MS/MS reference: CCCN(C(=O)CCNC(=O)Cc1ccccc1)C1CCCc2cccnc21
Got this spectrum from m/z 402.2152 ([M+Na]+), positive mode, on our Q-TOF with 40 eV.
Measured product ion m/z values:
small (below 5%):
86.0947, 267.1452, 271.1390
medium (5-30%):
170.0611 [C11H8NO+], 172.0984, 182.1559, 212.0715 [C13H10NO2+]
large (above 30% of base peak):
212.0674 [C11H11NNaO2+], 213.1360 [C12H18N2Na+], 402.2132
